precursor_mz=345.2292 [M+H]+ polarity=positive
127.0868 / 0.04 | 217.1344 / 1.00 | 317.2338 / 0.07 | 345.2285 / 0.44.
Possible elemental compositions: C19H28N4O2 (+2.0 ppm), C9H29FN10OS (-3.3 ppm), C24H28N2 (-9.7 ppm); 24 CHNOPSFCl formulas within 10 ppm
From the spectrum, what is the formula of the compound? C19H28N4O2
Best-matching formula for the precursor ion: C19H29N4O2+
Mass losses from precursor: CO (carbon monoxide) to 317.2338
What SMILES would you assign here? CCN1CCN(c2ccc(C(=O)N3CCCNC(=O)C3C)cc2)CC1
Name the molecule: 4-[4-(4-ethylpiperazin-1-yl)benzoyl]-3-methyl-1,4-diazepan-2-one
Which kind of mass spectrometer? Bruker timsTOF Pro 2
CE: 20 eV
Collision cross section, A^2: 190.7
